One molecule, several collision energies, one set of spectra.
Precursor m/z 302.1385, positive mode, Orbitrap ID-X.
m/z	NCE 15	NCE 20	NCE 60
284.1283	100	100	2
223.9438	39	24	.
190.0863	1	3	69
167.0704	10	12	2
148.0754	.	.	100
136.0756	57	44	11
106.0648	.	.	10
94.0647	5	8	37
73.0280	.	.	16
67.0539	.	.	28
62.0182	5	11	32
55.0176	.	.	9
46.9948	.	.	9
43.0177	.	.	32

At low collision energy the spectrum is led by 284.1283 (C17H18NO3+); at high energy, 148.0754 (C9H10NO+) takes over.
1. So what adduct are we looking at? [M+H]+
2. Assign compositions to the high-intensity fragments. 284.1283 C17H18NO3+; 190.0863 C11H12NO2+; 167.0704 C9H11O3+; 148.0754 C9H10NO+; 136.0756 C8H10NO+; 94.0647 C6H8N+; 73.0280 C3H5O2+; 67.0539 C5H7+
3. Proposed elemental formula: C17H19NO4
4. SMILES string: CC(=O)c1cccc(NC(=O)C2C3CCC(C3)C2C(=O)O)c1
